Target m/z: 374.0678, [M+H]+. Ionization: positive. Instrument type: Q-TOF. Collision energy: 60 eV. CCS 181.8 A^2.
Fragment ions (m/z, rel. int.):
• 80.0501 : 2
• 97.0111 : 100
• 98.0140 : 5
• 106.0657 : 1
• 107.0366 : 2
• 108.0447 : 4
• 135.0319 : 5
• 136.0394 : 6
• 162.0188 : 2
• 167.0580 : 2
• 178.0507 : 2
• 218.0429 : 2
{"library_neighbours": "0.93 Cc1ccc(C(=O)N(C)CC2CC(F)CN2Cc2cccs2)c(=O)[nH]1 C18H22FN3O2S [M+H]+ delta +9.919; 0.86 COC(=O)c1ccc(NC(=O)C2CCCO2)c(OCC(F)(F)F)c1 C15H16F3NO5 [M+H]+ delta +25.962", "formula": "C16H14F3NO4S", "precursor_ion": "C16H15F3NO4S+", "smiles": "COC(=O)c1ccc(NC(=O)Cc2ccsc2)c(OCC(F)(F)F)c1"}
